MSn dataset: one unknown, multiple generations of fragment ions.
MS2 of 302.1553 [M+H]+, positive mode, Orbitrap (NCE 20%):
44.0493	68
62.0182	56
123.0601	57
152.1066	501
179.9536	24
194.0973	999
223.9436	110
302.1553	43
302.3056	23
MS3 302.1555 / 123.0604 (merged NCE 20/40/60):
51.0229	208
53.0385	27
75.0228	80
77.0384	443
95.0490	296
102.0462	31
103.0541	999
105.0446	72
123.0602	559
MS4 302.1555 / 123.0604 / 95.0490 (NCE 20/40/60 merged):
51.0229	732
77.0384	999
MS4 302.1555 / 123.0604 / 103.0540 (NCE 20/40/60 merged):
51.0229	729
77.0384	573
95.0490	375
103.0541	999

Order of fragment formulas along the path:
C18H21FNO2+, minus C10H13NO2 gives C8H8F+, minus FH gives C8H7+
{"formula": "C18H20FNO2", "smiles": "Cc1ccc(OCCNC(=O)CCc2ccccc2F)cc1"}
